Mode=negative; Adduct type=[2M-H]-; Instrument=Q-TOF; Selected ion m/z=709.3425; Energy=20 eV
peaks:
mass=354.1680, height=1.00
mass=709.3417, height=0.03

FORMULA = C17H21N7O2
FRAGMENTS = 354.1680 C17H20N7O2-
